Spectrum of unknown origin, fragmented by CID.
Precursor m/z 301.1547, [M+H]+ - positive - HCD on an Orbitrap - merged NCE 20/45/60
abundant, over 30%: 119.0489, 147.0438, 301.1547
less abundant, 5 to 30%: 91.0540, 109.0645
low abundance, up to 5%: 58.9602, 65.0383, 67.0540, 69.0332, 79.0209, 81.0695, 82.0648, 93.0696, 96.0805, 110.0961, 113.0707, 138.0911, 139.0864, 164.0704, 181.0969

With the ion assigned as [M+H]+, the free molecule has mass 301.1547 - 1.0073 = 300.1474.
Considering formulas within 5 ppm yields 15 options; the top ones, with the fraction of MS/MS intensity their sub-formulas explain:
C17H20N2O3 +0.1 ppm, 98%
C10H20N8OS -2.2 ppm, 57%
C12H21ClN6O +3.0 ppm, 58%
C11H21N6O2P +3.5 ppm, 98%
C14H21FN2O4 -3.7 ppm, 58%
Rather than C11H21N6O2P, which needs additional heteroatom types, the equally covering C17H20N2O3 is selected (+0.1 ppm, RDBE 9).
Candidate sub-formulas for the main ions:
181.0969 C9H13N2O2+, loss of C8H8O
147.0438 C9H7O2+, loss of C8H14N2O
139.0864 C7H11N2O+, loss of C10H10O2
119.0489 C8H7O+, loss of C9H14N2O2
109.0645 C7H9O+, loss of C10H12N2O2
91.0540 C7H7+, loss of C10H14N2O3; benzyl/tropylium
69.0332 C4H5O+, loss of C13H16N2O2
Each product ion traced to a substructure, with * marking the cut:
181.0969 *C(=O)N1CCC2(CC1)CNC(=O)C2
147.0438 *C(=O)c1ccc2c(c1)COC2
119.0489 *c1ccc2c(c1)COC2
In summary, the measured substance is O=C1CC2(CCN(C(=O)c3ccc4c(c3)COC4)CC2)CN1, of composition C17H20N2O3.
